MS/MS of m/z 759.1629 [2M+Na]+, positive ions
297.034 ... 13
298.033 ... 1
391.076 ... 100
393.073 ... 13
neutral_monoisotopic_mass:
368.0864
Elemental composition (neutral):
C16H20N2O4S2
Key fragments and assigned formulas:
391.076 C16H20N2NaO4S2+
Functional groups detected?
amide, sulfonamide, piperidine, furan, thiophene
What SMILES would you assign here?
CC(NC(=O)c1sccc1S(=O)(=O)N1CCCCC1)c1ccco1
Instrument:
Bruker timsTOF Pro 2
Energy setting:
60 eV
CCS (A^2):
263.3
